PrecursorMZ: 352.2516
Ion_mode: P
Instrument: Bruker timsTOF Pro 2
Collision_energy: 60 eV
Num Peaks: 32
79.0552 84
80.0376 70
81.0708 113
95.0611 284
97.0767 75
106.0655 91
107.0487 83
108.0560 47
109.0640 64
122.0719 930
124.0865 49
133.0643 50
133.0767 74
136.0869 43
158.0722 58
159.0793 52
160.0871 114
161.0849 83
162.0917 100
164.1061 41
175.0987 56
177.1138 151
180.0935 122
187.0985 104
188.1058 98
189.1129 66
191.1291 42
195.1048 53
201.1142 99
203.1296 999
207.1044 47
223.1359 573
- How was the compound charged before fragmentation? [M+H]+
- Which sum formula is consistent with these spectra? C18H30FN5O
- Identify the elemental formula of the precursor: C18H31FN5O+
- Exercise: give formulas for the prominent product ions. 223.1359 C11H16FN4+; 203.1296 C11H15N4+; 180.0935 C9H11FN3+; 177.1138 C9H13N4+; 160.0871 C9H10N3+
- Name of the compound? 4-[(2S,4S)-4-fluoro-2-{[(4-methoxycyclohexyl)amino]methyl}pyrrolidin-1-yl]-N,N-dimethylpyrimidin-2-amine
- Deduced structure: COC1CCC(NCC2CC(F)CN2c2ccnc(N(C)C)n2)CC1
